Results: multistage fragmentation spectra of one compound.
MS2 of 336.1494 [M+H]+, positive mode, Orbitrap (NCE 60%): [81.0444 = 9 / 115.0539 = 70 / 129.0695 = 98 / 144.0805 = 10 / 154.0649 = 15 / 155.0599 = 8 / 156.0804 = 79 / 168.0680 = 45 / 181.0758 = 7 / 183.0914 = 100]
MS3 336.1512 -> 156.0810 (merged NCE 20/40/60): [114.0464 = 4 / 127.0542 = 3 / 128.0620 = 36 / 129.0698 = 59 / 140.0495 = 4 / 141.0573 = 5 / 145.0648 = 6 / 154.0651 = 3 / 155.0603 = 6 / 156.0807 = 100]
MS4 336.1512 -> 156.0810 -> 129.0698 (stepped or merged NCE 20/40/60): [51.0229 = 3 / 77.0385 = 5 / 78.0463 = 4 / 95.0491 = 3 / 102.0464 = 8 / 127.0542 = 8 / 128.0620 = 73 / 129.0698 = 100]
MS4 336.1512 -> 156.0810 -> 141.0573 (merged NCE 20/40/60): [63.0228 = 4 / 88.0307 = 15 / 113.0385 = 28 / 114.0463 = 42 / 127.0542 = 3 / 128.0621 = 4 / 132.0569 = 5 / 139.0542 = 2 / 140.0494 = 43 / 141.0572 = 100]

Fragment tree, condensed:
C20H19FN3O+ -(C9H9FN2O)-> C11H10N+ -(CHN)-> C10H9+
C20H19FN3O+ -(C9H9FN2O)-> C11H10N+ -(CH3)-> C10H7N+
{"formula": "C20H18FN3O", "smiles": "O=C(Cc1ccccc1F)N1CCc2[nH]cnc2C1c1ccccc1", "name": "2-(2-FLUOROPHENYL)-1-{4-PHENYL-1H,4H,5H,6H,7H-IMIDAZO[4,5-C]PYRIDIN-5-YL}ETHAN-1-ONE"}
